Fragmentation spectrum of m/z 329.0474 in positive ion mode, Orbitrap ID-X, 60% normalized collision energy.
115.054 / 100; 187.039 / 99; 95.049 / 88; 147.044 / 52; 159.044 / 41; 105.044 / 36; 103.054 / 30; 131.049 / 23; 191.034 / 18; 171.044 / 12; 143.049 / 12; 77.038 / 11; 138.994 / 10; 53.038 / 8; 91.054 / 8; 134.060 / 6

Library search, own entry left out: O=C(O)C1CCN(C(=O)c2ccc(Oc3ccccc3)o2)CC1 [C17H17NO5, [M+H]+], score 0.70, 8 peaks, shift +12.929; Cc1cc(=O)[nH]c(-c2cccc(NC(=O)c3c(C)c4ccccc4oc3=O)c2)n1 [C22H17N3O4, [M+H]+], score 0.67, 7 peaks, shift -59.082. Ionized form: [M+H]+. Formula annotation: C17H12O5S. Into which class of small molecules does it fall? Coumarins and derivatives. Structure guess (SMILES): O=C(CS(=O)(=O)c1ccccc1)c1cc2ccccc2oc1=O.
